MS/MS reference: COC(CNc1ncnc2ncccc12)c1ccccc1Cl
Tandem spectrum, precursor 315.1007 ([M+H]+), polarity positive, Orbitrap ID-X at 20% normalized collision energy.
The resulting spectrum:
125.014 6
209.058 4
231.057 7
256.063 3
283.075 100 C15H12ClN4+
315.100 48 C16H16ClN4O+
